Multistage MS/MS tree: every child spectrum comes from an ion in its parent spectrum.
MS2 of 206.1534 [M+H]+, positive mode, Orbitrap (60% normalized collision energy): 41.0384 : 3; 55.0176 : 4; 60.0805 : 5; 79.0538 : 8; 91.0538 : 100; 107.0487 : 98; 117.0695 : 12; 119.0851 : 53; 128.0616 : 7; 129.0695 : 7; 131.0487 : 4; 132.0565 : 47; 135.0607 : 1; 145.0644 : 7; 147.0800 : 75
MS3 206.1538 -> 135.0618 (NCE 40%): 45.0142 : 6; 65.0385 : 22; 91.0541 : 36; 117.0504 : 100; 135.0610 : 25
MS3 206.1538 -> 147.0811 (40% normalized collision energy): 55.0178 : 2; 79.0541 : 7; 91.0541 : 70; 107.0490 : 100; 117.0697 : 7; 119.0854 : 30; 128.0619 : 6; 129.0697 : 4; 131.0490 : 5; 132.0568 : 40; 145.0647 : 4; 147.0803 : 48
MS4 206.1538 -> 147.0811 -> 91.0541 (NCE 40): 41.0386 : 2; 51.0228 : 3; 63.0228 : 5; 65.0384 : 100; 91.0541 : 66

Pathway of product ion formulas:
C13H20NO+ -(C3H9N)-> C10H11O+ -(C3H4O)-> C7H7+
Question: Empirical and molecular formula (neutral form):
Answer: C13H19NO
Question: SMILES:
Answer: CCCNC1CCc2c(O)cccc2C1
